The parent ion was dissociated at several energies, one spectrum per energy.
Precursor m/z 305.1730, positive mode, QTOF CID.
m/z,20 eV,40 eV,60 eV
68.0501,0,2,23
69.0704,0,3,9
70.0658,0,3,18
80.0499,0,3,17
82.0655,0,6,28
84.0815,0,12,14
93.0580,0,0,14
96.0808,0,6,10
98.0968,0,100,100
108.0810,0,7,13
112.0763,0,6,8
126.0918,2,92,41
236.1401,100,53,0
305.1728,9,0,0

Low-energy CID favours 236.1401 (C12H18N3O2+), whereas high-energy CID favours 98.0968 (C6H12N+).
Adduct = [M+H]+
Fragments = 236.1401 C12H18N3O2+, 126.0918 C7H12NO+, 108.0810 C7H10N+, 98.0968 C6H12N+, 96.0808 C6H10N+, 93.0580 C6H7N+, 84.0815 C5H10N+, 82.0655 C5H8N+
Formula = C14H20N6O2
Smiles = C1(c2nc(C3CC3)no2)CN(CCn2cncn2)CC(C)O1
Name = (2R,6R)-2-(3-cyclopropyl-1,2,4-oxadiazol-5-yl)-6-methyl-4-[2-(1H-1,2,4-triazol-1-yl)ethyl]morpholine
